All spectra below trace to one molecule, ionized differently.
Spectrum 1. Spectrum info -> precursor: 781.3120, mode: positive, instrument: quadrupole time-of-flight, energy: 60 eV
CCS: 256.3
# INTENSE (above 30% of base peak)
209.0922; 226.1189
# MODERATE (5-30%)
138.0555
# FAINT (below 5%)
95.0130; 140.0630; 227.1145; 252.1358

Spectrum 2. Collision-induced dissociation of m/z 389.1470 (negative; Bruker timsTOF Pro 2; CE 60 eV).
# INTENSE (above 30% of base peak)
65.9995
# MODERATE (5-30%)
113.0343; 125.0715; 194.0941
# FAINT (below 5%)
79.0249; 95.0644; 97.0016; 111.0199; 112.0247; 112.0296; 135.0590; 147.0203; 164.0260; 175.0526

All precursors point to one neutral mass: 390.1524 from 781.3120 as [2M+H]+; 390.1543 from 389.1470 as [M-H]-.
1. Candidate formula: C18H22N4O6
2. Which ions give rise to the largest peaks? from the [2M+H]+ precursor, 252.1358 C12H18N3O3+; 226.1189 C10H16N3O3+; 209.0922 C10H13N2O3+; 138.0555 C7H8NO2+
3. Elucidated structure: COc1cc(C(=O)N2CCCC2CNC(=O)C(C)NC(=O)c2ccco2)on1
